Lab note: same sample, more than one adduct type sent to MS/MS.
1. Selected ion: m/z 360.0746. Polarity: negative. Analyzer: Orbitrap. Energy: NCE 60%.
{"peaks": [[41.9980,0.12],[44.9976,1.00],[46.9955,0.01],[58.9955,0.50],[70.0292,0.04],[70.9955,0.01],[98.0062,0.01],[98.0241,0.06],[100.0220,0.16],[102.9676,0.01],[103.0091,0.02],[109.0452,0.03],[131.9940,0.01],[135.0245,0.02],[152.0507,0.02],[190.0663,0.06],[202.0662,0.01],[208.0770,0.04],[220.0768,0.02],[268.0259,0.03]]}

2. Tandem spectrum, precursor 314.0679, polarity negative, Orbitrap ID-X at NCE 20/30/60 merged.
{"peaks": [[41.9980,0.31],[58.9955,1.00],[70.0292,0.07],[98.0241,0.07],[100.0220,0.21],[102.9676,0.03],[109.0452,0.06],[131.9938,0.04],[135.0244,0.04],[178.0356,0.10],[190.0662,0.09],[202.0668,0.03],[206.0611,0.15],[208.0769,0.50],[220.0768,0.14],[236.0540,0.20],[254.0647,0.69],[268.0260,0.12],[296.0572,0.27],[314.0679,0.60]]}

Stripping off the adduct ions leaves 315.0764 from 360.0746 as [M+HCOO]-, 315.0752 from 314.0679 as [M-H]-.
Formula: C14H18FNO2S2
Fragments: from the [M-H]- precursor, 296.0572 C14H15FNOS2-, 254.0647 C12H13FNO2S-, 100.0220 C4H6NS-, 58.9955 C2H3S-, 41.9980 CNO-
Smiles: O=C(Cc1ccc(F)cc1)NCC1(O)CSCCSC1
